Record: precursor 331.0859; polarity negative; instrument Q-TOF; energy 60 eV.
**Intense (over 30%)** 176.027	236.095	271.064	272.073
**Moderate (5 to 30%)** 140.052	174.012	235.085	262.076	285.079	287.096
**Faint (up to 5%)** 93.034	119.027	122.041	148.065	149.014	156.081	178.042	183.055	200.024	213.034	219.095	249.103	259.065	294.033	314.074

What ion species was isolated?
[M-H]-
Molecular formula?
C17H17ClN2O3
Deduced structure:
OC(=O)CCc1c(C)nc(C=Cc2ccc(Cl)cc2C)[nH]c1=O
